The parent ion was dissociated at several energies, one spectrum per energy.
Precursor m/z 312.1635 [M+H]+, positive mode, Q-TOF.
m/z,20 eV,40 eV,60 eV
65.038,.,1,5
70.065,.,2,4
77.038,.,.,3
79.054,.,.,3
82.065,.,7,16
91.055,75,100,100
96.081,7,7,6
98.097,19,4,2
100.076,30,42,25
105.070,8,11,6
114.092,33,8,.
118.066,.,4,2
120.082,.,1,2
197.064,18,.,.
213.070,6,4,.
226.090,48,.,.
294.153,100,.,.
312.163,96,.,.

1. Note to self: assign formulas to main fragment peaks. 294.153 C16H24NO2S+; 226.090 C11H16NO2S+; 197.064 C10H13O2S+; 114.092 C6H12NO+; 100.076 C5H10NO+; 98.097 C6H12N+; 82.065 C5H8N+
2. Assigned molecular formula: C16H25NO3S
3. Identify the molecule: 1-(2-tert-butylbenzenesulfonyl)-2-methylpiperidin-4-ol
4. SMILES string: CC1CC(O)CCN1S(=O)(=O)c1ccccc1C(C)(C)C
